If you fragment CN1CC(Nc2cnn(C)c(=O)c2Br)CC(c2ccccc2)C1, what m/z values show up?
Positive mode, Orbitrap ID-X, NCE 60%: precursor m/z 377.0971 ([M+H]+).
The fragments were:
Tall [> 30 %]: 91.0541 [C7H7+] 117.0698 [C9H9+] 133.0886 [C9H11N+] 160.1122 [C11H14N+] 174.1280 [C12H16N+]
Medium [5–30 %]: 42.0338 [C2H4N+] 44.0494 [C2H6N+] 56.0494 [C3H6N+] 70.0649 [C4H8N+] 105.0698 [C8H9+] 115.0541 [C9H7+] 128.0620 [C10H8+] 129.0699 [C10H9+] 131.0856 [C10H11+] 132.0807 [C9H10N+] 144.0809 [C10H10N+] 145.0886 [C10H11N+] 146.0964 [C10H12N+] 150.0664 [C7H8N3O+] 179.0930 [C8H11N4O+]
